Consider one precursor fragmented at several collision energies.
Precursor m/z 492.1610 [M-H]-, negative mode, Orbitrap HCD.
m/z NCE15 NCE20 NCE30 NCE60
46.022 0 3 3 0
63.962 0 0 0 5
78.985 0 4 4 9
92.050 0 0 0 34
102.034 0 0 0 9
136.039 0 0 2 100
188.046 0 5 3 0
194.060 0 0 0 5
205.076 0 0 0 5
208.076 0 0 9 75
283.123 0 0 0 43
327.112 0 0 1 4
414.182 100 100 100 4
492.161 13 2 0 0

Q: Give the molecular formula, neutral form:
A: C26H27N3O5S
Q: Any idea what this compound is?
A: 2-[benzyl(methylsulfonyl)amino]-N-[2-(4-morpholinylcarbonyl)phenyl]benzamide
Q: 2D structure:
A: N(C(=O)c1ccccc1N(Cc1ccccc1)S(C)(=O)=O)c1ccccc1C(=O)N1CCOCC1
